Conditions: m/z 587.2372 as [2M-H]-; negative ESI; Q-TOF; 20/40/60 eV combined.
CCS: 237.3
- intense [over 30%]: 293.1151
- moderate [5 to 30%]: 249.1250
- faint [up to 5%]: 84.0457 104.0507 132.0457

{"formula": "C14H18N2O5", "rdbe": "7", "smiles": "COC1COCC1NC(=O)NCc1ccc(C(=O)O)cc1", "name": "rac-4-[({[(3R,4S)-4-methoxyoxolan-3-yl]carbamoyl}amino)methyl]benzoic acid"}
